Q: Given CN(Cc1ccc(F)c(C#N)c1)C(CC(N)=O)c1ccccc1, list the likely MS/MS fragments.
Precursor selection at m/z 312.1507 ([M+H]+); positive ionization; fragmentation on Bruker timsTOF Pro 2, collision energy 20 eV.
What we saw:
105.070 17 C8H9+
106.066 67
134.041 5 C8H5FN+
148.076 6 C9H10NO+
165.083 10 C9H10FN2+
253.114 100 C16H14FN2+
312.151 8 C18H19FN3O+
